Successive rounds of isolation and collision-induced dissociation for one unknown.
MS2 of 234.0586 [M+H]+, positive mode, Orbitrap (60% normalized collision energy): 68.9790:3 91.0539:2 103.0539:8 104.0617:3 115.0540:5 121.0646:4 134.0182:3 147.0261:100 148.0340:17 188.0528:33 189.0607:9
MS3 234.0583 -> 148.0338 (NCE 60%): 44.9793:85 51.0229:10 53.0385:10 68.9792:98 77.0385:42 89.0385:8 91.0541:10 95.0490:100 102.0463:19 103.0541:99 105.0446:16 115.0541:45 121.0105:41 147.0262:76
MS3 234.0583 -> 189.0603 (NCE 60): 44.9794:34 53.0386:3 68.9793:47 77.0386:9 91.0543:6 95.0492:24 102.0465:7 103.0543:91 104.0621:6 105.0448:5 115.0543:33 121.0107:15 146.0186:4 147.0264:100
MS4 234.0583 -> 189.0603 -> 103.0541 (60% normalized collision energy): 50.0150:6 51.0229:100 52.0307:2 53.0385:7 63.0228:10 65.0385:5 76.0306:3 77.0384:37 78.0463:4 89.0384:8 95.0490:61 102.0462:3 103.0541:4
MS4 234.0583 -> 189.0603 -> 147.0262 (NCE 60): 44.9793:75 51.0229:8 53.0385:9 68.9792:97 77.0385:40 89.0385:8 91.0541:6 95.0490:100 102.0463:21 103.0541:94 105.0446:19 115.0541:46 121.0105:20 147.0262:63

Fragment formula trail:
C12H12NO2S+ -(CHO2)-> C11H11NS+ -(C3H4NS)-> C8H7+
C12H12NO2S+ -(CHO2)-> C11H11NS+ -(C2H4N)-> C9H7S+
- Neutral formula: C12H11NO2S
- Top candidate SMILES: O=C(O)Cc1ccc(-c2csc(C)n2)cc1
